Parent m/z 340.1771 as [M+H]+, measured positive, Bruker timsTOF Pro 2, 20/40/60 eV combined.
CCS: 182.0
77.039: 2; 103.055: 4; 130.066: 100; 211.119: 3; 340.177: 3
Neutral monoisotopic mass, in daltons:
339.1695
Best-fit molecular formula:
C18H21N5O2
Label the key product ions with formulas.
130.066 C9H8N+
Propose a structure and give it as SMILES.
CC(=O)NC1(c2nc(C)no2)CCN(Cc2cccc3cc[nH]c23)C1
Known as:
N-{1-[(1H-indol-7-yl)methyl]-3-(3-methyl-1,2,4-oxadiazol-5-yl)pyrrolidin-3-yl}acetamide
